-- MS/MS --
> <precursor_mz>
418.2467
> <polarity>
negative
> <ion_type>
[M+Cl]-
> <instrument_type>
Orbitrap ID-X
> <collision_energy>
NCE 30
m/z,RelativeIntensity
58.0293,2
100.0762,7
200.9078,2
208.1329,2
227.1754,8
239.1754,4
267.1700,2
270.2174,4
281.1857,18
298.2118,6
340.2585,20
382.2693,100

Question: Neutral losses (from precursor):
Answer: ClH (hydrogen chloride) to 382.2693
Question: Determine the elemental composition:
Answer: C20H37N3O4
Question: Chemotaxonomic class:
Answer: Carboxylic acids and derivatives / Amino acids, peptides, and analogues
Question: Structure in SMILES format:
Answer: CCCCC(C=O)NC(=O)C(CC(C)C)NC(=O)C(CC(C)C)NC(C)=O
Question: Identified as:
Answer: Calpain inhibitor I
